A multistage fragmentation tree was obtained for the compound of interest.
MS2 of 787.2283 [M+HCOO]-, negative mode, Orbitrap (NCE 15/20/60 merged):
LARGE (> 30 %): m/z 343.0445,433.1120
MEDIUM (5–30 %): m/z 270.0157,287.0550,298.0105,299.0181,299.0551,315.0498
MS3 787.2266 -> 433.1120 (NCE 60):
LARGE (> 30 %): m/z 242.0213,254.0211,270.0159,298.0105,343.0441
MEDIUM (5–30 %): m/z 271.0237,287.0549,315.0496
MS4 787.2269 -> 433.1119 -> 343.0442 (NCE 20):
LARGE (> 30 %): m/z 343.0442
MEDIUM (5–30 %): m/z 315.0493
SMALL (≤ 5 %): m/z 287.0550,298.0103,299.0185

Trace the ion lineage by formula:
C34H43O21- -(C13H22O11)-> C21H21O10- -(C4H10O2)-> C17H11O8-
Formula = C33H42O19
Smiles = CC1OC(OCC2OC(Oc3c(-c4ccc(OCCO)c(OCCO)c4)oc4cc(OCCO)cc(O)c4c3=O)C(O)C(O)C2O)C(O)C(O)C1O
Name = Troxerutin
